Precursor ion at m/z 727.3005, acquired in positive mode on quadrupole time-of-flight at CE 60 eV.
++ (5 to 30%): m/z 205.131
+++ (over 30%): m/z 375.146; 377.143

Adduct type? [2M+Na]+. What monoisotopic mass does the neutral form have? 352.1554. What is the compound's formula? C18H25ClN2O3. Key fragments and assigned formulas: 205.131 C10H18N2NaO+. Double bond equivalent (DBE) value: 7. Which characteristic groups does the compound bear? amide; benzene ring; piperidine; aryl chloride. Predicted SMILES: CC(C)CNC(=O)C1CCCN(C(=O)COc2ccc(Cl)cc2)C1.
